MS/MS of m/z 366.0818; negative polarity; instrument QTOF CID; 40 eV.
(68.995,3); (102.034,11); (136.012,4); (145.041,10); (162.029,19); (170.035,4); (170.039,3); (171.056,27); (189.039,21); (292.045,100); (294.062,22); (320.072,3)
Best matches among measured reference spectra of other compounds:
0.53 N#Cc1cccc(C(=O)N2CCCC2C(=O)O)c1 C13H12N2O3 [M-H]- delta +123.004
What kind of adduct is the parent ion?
[M+HCOO]-
Possible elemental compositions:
C14H10F3N5O (-0.5 ppm), C11H17ClFN5OS (+3.0 ppm), C8H12F5N5O3 (-7.6 ppm); 64 CHNOPSFCl formulas within 10 ppm
Formula:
C14H10F3N5O
Precursor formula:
C15H11F3N5O3-
Determine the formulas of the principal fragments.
294.062 C12H7F3N5O-; 292.045 C12H5F3N5O-; 171.056 C10H7N2O-
Predicted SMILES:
N#Cc1cccc(C(=O)N2CCn3c(nnc3C(F)(F)F)C2)c1
